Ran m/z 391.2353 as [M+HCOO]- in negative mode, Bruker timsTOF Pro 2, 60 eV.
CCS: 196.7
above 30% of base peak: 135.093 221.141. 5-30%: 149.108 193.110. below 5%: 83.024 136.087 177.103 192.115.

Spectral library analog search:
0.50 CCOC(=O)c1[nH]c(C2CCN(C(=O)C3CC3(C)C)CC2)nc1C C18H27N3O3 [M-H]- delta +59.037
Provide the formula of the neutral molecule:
C19H30N4O2
Deduced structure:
c1(CNC(=O)CNC(=O)CC2CCCCC2)ccnc(N(C)CC)c1
